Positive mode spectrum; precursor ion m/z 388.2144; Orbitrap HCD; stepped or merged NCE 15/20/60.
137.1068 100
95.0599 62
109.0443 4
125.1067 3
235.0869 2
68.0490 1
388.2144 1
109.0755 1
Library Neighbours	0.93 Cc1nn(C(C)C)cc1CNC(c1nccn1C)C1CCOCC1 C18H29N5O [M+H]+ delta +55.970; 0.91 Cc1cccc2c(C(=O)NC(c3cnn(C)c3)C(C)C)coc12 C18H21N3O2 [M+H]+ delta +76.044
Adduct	[M+H]+
Candidate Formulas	C20H26FN5O2 (+0.2 ppm), C17H35F2NO2S2 (-1.6 ppm), C15H27ClFN9 (+2.4 ppm), C19H30FNO6 (+3.6 ppm); 29 CHNOPSFCl formulas within 5 ppm
Formula	C20H26FN5O2
Fragments	137.1068 C8H13N2+; 109.0443 C7H6F+; 95.0599 C5H7N2+
Groups	amide; urea; benzene ring; pyrazole; aryl fluoride
Smiles	CCCn1cc(CNC(=O)CN2CCN(Cc3ccc(F)cc3)C2=O)c(C)n1
Name	2-{3-[(4-FLUOROPHENYL)METHYL]-2-OXOIMIDAZOLIDIN-1-YL}-N-[(3-METHYL-1-PROPYL-1H-PYRAZOL-4-YL)METHYL]ACETAMIDE
